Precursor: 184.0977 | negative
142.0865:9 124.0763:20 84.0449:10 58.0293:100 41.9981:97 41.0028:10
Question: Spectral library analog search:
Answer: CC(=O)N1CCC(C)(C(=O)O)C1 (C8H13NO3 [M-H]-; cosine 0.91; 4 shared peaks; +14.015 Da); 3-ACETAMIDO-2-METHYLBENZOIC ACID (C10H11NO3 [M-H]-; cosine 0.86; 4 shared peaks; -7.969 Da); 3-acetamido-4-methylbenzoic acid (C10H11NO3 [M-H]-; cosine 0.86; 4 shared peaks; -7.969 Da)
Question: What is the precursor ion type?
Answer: [M-H]-
Question: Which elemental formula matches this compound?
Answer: C9H15NO3
Question: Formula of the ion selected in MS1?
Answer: C9H14NO3-
Question: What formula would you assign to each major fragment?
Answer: 124.0763 C7H10NO-, 84.0449 C4H6NO-, 58.0293 C2H4NO-, 41.9981 CNO-, 41.0028 C2HO-
Question: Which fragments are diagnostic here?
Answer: 41.9981 = cyanate
Question: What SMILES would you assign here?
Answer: OC(=O)C1CCC(NC(C)=O)CC1
Question: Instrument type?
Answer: Orbitrap ID-X
Question: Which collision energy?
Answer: NCE 60%
